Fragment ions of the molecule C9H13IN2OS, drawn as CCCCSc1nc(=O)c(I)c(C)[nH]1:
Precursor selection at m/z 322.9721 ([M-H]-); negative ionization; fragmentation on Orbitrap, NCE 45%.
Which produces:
30-100%: 126.905
5-30%: 57.976 / 266.910
